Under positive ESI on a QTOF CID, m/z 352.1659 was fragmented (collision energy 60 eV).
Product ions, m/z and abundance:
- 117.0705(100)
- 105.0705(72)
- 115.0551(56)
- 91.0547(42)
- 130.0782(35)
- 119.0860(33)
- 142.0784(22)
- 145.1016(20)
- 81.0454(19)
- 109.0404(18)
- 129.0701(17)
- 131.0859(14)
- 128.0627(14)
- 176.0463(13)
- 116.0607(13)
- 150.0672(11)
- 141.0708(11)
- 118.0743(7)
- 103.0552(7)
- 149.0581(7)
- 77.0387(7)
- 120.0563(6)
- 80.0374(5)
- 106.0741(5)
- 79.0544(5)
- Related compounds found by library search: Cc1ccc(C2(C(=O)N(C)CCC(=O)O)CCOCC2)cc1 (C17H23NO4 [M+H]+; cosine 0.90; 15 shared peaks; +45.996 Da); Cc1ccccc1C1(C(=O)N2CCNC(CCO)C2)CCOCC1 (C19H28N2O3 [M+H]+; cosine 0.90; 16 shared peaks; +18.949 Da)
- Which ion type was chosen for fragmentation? [M+H]+
- What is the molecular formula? C20H21N3O3
- Annotated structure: Cc1ccc(C2(C(=O)Nc3cnc4onc(C)c4c3)CCOCC2)cc1
